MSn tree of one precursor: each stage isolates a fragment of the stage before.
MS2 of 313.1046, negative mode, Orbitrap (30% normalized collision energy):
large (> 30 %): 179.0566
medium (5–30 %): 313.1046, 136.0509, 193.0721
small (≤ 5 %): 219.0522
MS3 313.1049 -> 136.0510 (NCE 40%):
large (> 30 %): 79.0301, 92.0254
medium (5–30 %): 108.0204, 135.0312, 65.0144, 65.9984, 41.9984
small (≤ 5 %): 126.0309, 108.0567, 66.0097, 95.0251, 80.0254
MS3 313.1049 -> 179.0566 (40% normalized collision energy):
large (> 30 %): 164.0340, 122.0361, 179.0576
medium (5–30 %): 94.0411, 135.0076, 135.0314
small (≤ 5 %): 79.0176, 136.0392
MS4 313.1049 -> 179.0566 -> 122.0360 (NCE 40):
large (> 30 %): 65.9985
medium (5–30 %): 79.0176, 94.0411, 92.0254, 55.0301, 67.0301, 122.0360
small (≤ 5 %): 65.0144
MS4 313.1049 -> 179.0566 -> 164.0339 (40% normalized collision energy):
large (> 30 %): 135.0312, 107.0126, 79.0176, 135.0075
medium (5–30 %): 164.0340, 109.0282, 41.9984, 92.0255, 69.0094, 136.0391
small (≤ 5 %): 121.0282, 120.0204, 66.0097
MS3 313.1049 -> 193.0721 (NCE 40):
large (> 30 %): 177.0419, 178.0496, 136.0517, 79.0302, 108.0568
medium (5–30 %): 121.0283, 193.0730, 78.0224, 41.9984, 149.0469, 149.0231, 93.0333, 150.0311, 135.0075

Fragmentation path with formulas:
C14H13N6O3- -(C7H6N2O)-> C7H7N4O2- -(C2H3NO)-> C5H4N3O-
C14H13N6O3- -(C7H6N2O)-> C7H7N4O2- -(CH3)-> C6H4N4O2-
C14H13N6O3- -(C6H4N2O)-> C8H9N4O2-
Question: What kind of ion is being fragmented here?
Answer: [M-H]-
Question: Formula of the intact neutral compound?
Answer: C14H14N6O3
Question: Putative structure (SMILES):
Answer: Cn1c(=O)c2c(ncn2CC(=O)Nc2ccncc2)n(C)c1=O
Question: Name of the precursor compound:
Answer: 2-(1,3-dimethyl-2,6-dioxo-1,2,3,6-tetrahydro-7H-purin-7-yl)-N-(4-pyridinyl)acetamide
